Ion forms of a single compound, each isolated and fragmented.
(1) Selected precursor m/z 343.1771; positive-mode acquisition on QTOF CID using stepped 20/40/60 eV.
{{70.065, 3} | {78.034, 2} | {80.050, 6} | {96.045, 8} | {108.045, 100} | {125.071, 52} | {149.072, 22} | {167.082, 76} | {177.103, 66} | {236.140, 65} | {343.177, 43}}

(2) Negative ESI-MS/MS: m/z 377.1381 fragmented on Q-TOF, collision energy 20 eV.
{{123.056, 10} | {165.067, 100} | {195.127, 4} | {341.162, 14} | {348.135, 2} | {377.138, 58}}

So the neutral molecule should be 342.1698 from 343.1771 as [M+H]+; 342.1687 from 377.1381 as [M+Cl]-.
FORMULA: C18H22N4O3
FRAGMENTS: from the [M+Cl]- precursor, 341.162 C18H21N4O3-; 165.067 C8H9N2O2-; 123.056 C6H7N2O-
SMILES: CC(=O)NCc1cc(OC2CCN(C(=O)c3[nH]ccc3C)C2)ccn1
NAME: N-[(4-{[1-(3-methyl-1H-pyrrole-2-carbonyl)pyrrolidin-3-yl]oxy}pyridin-2-yl)methyl]acetamide
